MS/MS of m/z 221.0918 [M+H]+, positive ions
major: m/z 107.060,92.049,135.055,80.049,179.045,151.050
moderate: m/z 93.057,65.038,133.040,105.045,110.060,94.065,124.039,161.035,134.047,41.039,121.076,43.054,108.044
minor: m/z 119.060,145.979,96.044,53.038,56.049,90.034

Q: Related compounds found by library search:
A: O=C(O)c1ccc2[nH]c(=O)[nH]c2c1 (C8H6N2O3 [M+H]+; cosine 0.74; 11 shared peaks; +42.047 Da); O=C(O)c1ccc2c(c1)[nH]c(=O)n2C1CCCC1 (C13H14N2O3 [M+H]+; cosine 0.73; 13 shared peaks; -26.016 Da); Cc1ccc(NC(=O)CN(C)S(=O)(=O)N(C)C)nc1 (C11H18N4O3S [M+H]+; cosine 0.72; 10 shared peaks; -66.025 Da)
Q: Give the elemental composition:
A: C11H12N2O3
Q: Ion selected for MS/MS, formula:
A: C11H13N2O3+
Q: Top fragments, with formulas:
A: 179.045 C8H7N2O3+, 151.050 C7H7N2O2+, 135.055 C7H7N2O+, 133.040 C7H5N2O+, 107.060 C6H7N2+
Q: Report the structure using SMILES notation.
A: CC(C)n1c(=O)[nH]c2ccc(C(=O)O)cc21
Q: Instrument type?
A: Orbitrap ID-X
Q: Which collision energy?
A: NCE 60
